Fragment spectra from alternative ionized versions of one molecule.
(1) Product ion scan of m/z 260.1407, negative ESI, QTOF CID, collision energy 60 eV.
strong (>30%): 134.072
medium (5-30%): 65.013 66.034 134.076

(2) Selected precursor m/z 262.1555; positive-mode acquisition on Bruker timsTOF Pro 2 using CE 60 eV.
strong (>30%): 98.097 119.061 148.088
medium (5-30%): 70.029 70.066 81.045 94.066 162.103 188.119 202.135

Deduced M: 261.1480 from 260.1407 as [M-H]-, 261.1482 from 262.1555 as [M+H]+.
1. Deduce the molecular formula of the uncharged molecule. C14H19N3O2
2. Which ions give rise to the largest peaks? from the [M+H]+ precursor, 148.088 C8H10N3+; 119.061 C7H7N2+; 98.097 C6H12N+; 81.045 C4H5N2+; 70.029 C3H4NO+
3. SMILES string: CC1(C(=O)O)CCCN(c2ccnc(C3CC3)n2)C1
